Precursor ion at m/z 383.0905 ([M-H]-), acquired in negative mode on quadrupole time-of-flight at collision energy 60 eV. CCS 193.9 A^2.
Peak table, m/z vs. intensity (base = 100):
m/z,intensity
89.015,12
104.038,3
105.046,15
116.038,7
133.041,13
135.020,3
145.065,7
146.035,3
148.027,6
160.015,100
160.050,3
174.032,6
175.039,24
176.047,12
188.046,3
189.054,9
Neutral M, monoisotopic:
384.0989
Deduce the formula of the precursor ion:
C19H16ClN4O3-
Give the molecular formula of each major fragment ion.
176.047 C8H6N3O2-; 174.032 C8H4N3O2-; 160.015 C7H2N3O2-; 146.035 C7H4N3O-
The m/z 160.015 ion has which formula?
C7H2N3O2-
Neutral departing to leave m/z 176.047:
C11H10ClNO
Formula:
C19H17ClN4O3
Rings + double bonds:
13
Substructures:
amide, phenol, benzene ring, pyridine, pyrimidine, aryl chloride
Annotated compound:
N-{[1-(4-chlorophenyl)cyclopropyl]methyl}-2-hydroxy-5-methyl-4-oxo-3H,4H-pyrido[2,3-d]pyrimidine-7-carboxamide
What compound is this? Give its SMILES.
Cc1cc(C(=O)NCC2(c3ccc(Cl)cc3)CC2)nc2nc(O)[nH]c(=O)c12
